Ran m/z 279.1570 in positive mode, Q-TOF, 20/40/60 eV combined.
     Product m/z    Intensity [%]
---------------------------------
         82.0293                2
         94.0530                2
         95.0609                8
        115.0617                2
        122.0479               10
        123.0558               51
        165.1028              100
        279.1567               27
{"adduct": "[M+H]+", "neutral_mass": "278.1491", "precursor_ion": "C12H19N6O2+", "fragments": "165.1028 C9H13N2O+, 123.0558 C6H7N2O+, 95.0609 C5H7N2+", "formula": "C12H18N6O2", "smiles": "CCCn1nc(C)c(C(=O)Nc2n[nH]c(OC)n2)c1C"}
